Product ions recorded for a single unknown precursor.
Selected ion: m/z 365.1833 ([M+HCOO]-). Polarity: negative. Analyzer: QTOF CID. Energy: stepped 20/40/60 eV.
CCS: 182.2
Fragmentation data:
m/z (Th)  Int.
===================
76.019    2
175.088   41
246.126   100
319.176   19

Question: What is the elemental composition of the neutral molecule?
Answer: C16H24N4O3
Question: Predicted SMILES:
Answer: CCNC(=O)c1ccc(N2CCCC(O)(CC(=O)NC)C2)nc1
